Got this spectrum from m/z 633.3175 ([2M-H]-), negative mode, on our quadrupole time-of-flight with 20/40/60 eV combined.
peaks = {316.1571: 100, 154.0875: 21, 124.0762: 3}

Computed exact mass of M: 317.1627
What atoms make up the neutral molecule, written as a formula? C18H23NO4
Assign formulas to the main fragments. 316.1571 C18H22NO4-; 154.0875 C8H12NO2-
Functional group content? carboxylic acid, amide, benzene ring
Molecular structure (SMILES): Cc1ccccc1C(CC(=O)O)NC(=O)C1CC12CCOCC2
Name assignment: 3-(2-methylphenyl)-3-({6-oxaspiro[2.5]octan-1-yl}formamido)propanoic acid
